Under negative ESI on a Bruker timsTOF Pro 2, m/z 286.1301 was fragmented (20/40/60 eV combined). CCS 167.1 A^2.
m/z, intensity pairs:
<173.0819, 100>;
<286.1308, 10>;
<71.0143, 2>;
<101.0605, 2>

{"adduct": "[M-H]-", "formula": "C13H21NO6", "groups": "carboxylic acid; amide; morpholine", "smiles": "C1CCC(COC(C)C(=O)N2CCOCC2C(=O)O)O1"}
